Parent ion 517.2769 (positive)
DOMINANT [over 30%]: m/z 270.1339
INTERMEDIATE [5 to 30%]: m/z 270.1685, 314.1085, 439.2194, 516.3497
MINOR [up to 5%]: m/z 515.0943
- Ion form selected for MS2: [2M+Na]+
- Mass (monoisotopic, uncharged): 247.1433
- Write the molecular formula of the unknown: C12H17N5O
- Formula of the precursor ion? C24H34N10NaO2+
- MS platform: Bruker timsTOF Pro 2
- Energy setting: 20 eV
- CCS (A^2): 221.6
